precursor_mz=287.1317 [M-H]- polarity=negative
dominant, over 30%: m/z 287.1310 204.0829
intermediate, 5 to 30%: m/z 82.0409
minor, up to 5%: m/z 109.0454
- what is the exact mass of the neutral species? 288.1386
- Which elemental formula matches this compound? C15H17FN4O
- Annotated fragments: 204.0829 C12H11FNO-; 82.0409 C3H4N3-
- What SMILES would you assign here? Cc1cc(C(NC(=O)c2cnnn2C)C2CC2)ccc1F
- MS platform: Bruker timsTOF Pro 2
- CE: 20/40/60 eV combined
- CCS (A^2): 181.5
